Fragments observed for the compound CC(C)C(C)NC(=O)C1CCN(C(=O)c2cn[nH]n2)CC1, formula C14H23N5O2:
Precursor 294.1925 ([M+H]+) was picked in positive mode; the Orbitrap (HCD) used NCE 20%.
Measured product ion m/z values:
58.0288 , 0.02
70.0288 , 0.09
71.0856 , 0.10
82.0652 , 0.33
86.0237 , 0.19
88.1121 , 0.32
111.0918 , 0.49
125.0459 , 0.06
151.0868 , 0.09
179.0930 , 0.49
181.1701 , 0.02
196.1084 , 0.23
197.1651 , 1.00
207.0880 , 0.43
224.1147 , 0.05
238.1918 , 0.03
294.1931 , 0.49
